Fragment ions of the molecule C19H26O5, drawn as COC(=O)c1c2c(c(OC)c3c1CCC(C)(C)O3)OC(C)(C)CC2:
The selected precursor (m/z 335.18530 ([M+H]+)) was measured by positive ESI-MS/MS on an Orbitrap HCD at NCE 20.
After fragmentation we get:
LARGE [>30%]: 279.12274, 335.18428
MEDIUM [5-30%]: 69.06966, 211.06004, 235.09645, 247.09643, 267.12256
SMALL [<5%]: 303.15909
